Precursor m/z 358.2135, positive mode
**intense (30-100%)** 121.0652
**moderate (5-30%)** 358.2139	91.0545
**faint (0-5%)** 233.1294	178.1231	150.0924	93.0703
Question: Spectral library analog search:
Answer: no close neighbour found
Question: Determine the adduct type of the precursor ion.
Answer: [M+H]+
Question: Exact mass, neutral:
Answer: 357.2052
Question: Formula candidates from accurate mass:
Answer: C15H30F3N3OS (+0.2 ppm), C12H29ClFN7O2 (+1.9 ppm), C20H27N3O3 (+2.7 ppm), C10H25F2N9O3 (+3.9 ppm); 41 CHNOPSFCl formulas within 10 ppm
Question: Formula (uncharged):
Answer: C20H27N3O3
Question: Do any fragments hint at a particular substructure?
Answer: 91.0545 = benzyl/tropylium
Question: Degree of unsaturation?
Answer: 9
Question: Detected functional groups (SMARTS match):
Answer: methoxy, urea, benzene ring
Question: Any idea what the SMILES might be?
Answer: CCc1noc(CC)c1CNC(=O)N(Cc1ccccc1OC)C1CC1
Question: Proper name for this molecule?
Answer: 1-cyclopropyl-3-[(3,5-diethyl-1,2-oxazol-4-yl)methyl]-1-[(2-methoxyphenyl)methyl]urea
Question: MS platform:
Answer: Bruker timsTOF Pro 2
Question: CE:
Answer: 20 eV
Question: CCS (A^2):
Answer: 186.2
